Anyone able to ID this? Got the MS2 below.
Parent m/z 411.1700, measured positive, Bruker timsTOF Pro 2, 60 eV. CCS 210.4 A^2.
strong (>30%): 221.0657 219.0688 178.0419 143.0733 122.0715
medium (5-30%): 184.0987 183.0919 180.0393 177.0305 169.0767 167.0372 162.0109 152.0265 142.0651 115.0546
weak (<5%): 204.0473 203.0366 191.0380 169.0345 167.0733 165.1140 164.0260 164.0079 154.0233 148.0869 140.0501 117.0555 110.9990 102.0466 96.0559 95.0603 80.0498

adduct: [M+H]+
neutral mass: 410.1622
precursor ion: C21H24ClN6O+
fragments: 219.0688 C12H12ClN2+, 203.0366 C11H8ClN2+, 183.0919 C12H11N2+, 169.0767 C11H9N2+, 122.0715 C6H8N3+
formula: C21H23ClN6O
rdbe: 13
groups: amide; aniline nitrogen; benzene ring; piperazine; pyrazole; pyrimidine; aryl chloride
smiles: Cc1nn(-c2ccc(Cl)cc2)c(C)c1CC(=O)N1CCN(c2ncccn2)CC1
